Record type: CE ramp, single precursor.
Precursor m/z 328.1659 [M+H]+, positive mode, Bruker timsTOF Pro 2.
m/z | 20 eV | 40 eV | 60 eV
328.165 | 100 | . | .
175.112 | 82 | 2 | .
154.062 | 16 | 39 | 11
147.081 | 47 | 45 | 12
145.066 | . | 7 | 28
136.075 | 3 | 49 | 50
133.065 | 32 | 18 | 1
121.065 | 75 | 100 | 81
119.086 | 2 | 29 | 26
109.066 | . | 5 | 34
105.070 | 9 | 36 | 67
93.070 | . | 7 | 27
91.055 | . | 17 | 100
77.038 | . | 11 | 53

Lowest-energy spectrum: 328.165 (C18H22N3O3+) on top. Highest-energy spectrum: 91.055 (C7H7+) on top.
fragments	175.112 C12H15O+; 154.062 C6H8N3O2+; 147.081 C10H11O+; 145.066 C10H9O+; 136.075 C8H10NO+; 133.065 C9H9O+; 121.065 C8H9O+; 119.086 C9H11+
formula	C18H21N3O3
smiles	Cc1ccc(CNC(=O)c2ccc(=O)n(C)n2)c(OCC2CC2)c1
